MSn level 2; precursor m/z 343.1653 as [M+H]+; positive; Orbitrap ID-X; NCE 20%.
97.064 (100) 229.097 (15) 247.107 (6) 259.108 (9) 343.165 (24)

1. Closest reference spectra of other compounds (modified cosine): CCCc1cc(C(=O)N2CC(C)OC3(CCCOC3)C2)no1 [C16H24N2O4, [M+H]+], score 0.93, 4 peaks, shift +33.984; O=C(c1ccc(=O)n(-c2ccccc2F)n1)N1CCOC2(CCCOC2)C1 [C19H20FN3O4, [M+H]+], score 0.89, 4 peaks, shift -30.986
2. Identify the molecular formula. C19H22N2O4
3. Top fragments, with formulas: 259.108 C14H15N2O3+; 247.107 C13H15N2O3+; 229.097 C13H13N2O2+; 97.064 C6H9O+
4. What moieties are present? amide, benzene ring, morpholine
5. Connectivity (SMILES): Cc1oc(-c2ccccc2)nc1C(=O)N1CCOC2(CCCOC2)C1
